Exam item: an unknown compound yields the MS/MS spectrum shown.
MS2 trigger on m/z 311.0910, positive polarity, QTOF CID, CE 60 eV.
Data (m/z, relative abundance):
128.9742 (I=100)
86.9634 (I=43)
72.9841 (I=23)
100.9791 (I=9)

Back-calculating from [M+H]+, 311.0910 - 1.0073 yields a neutral mass of 310.0837 Da.
Formula: C13H15ClN4O3, +1.5 ppm, RDBE 8 (one of 63 candidates at 10 ppm).
Subformula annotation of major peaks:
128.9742 C5H2ClO2+, loss of C8H14N4O
100.9791 C4H2ClO+, loss of C9H14N4O2
72.9841 C3H2Cl+, loss of C10H14N4O3
Candidate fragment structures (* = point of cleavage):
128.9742 *C(=O)c1ccoc1Cl
100.9791 *c1ccoc1Cl
The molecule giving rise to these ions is O=C(c1ccoc1Cl)N1CCCC(O)(Cn2ccnn2)C1 (C13H15ClN4O3).
